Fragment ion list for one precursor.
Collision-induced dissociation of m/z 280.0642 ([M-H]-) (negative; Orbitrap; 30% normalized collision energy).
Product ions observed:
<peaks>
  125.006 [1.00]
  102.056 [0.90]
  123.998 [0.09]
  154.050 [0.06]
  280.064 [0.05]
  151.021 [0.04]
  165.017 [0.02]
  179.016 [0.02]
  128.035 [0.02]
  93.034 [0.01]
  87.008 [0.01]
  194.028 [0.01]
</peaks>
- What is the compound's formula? C13H15NO4S
- Can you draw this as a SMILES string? CC(C)(NC(=O)C1CSc2ccccc2O1)C(=O)O
